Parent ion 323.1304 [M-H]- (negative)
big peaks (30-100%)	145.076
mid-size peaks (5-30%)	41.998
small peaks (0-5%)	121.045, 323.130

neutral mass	324.1386
formula	C18H17FN4O
precursor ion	C18H16FN4O-
groups	aniline nitrogen, benzene ring, aryl fluoride
smiles	Cc1cccc(Nc2nc(=O)c(Cc3ccc(F)cc3)n[nH]2)c1C
instrument	Orbitrap ID-X
collision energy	60% (normalized)
